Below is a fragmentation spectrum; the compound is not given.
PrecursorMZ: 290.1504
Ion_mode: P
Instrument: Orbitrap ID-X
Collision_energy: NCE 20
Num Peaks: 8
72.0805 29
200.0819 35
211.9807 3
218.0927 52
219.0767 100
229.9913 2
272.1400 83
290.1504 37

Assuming [M+H]+, what neutral mass results? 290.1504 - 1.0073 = 289.1431 Da.
11 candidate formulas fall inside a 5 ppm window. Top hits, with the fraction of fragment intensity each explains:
C7H21ClFN7O2 +0.7 ppm, 98%
C15H19N3O3 +1.7 ppm, 98%
C11H23F3NO2P +4.4 ppm, 98%
C10H20ClN7O +4.6 ppm, 98%
Equal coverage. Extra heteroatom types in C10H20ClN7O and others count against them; C15H19N3O3 stands (+1.7 ppm, RDBE 8).
Main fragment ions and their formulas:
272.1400 C15H18N3O2+, loss of water (H2O)
218.0927 C11H12N3O2+, loss of C4H8O
200.0819 C11H10N3O+, loss of C4H10O2
72.0805 C4H10N+, loss of C11H10N2O3
Explained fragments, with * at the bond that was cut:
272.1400 *CC(C)(C)NC(=O)c1nn(CC)c2ccccc2c1=O
218.0927 *NC(=O)c1nn(CC)c2ccccc2c1=O
72.0805 *CC(C)(C)N*
Answer: 1-ethyl-N-(1-hydroxy-2-methylpropan-2-yl)-4-oxo-1,4-dihydrocinnoline-3-carboxamide; C15H19N3O3; CCn1nc(C(=O)NC(C)(C)CO)c(=O)c2ccccc21
